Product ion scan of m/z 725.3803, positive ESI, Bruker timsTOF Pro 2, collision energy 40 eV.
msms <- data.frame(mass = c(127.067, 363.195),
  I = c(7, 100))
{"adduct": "[2M+H]+", "formula": "C17H23FN6O2", "smiles": "O=C1CC(C(=O)NCc2cnn(CCF)c2)C(c2nccn2C)N1CC"}
